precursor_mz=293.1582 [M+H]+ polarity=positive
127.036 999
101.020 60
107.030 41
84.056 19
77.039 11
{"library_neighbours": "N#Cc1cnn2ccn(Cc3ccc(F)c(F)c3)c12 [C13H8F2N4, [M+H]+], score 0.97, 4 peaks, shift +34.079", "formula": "C15H18F2N4", "fragments": "127.036 C7H5F2+, 107.030 C7H4F+", "smiles": "Cc1nc(C2CCCCN2Cc2cccc(F)c2F)n[nH]1", "instrument": "Bruker timsTOF Pro 2", "collision_energy": "60 eV"}
